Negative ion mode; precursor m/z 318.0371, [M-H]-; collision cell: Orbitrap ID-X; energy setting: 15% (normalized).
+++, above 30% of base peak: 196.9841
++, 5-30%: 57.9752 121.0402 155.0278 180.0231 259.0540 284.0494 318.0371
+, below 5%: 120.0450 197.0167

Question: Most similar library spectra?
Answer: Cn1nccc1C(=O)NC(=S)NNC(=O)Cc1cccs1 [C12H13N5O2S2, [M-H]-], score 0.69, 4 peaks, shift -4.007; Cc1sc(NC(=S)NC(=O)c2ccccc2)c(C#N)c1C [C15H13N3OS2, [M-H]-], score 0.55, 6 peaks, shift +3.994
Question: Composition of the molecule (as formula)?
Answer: C14H13N3O2S2
Question: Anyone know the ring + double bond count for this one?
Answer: 10
Question: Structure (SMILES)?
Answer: s1c(C)cc(C(N)=O)c1NC(=S)NC(=O)c1ccccc1
